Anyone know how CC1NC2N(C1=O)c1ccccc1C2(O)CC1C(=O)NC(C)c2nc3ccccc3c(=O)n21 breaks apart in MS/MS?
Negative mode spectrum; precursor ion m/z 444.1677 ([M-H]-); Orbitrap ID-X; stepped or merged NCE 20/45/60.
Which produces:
41.998	143	CNO-
132.045	93	C8H6NO-
145.040	505	C8H5N2O-
171.056	128	C10H7N2O-
172.051	106	C9H6N3O-
186.067	161	C10H8N3O-
188.082	374	C10H10N3O-
213.054	220	C11H7N3O2-
214.062	160	C11H8N3O2-
227.069	101
242.093	999	C13H12N3O2-
444.166	692	C24H22N5O4-
